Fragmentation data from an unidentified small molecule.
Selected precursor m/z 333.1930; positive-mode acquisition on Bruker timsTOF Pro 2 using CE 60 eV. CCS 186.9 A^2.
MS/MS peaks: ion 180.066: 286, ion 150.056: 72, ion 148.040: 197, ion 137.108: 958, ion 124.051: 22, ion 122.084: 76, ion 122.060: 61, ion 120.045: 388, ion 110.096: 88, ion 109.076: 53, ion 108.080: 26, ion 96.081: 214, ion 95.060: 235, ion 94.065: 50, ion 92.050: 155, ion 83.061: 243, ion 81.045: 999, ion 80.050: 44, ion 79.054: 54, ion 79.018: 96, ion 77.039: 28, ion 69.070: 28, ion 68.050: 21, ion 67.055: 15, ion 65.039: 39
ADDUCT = [M+H]+
FORMULA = C17H24N4O3
RDBE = 8
GROUPS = ester; amide; methoxy; imidazole
SMILES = COC(=O)c1c(C)[nH]c(C(=O)NCc2nccn2CC(C)C)c1C
